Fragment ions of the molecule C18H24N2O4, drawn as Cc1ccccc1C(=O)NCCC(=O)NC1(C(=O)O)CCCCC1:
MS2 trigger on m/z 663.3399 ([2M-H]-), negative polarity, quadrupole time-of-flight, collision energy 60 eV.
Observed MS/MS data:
134.062 382
140.111 28
142.088 999
152.108 118
196.098 566
287.178 38
331.166 309
